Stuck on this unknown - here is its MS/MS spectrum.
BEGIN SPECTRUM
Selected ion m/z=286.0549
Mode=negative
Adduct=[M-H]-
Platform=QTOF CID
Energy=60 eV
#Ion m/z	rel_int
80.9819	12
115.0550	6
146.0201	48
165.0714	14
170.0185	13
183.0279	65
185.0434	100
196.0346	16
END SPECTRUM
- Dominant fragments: 196.0346 C13H8S-; 185.0434 C12H9S-; 183.0279 C12H7S-; 170.0185 C11H6S-; 80.9819 C4HS-
- Any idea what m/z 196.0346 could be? C13H8S-
- Neutral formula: C15H13NO3S
- In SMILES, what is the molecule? O=C(O)CNC(=O)c1cc2c(s1)-c1ccccc1CC2
